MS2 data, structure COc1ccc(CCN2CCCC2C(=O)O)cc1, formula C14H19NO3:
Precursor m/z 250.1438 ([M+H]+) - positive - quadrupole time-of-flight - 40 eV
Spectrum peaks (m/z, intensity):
│ ProductMz │ INTENSITY (%) │
│ 77.0395 │ 19 │
│ 79.0552 │ 25 │
│ 91.0553 │ 9 │
│ 103.0552 │ 36 │
│ 105.0708 │ 85 │
│ 120.0579 │ 19 │
│ 135.0813 │ 100 │
CCS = 155.9
